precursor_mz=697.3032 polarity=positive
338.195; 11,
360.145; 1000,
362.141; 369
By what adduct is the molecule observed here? [2M+Na]+. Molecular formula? C17H24ClN3O2. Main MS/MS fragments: 360.145 C17H24ClN3NaO2+. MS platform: Bruker timsTOF Pro 2. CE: 20/40/60 eV combined. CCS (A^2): 273.1.
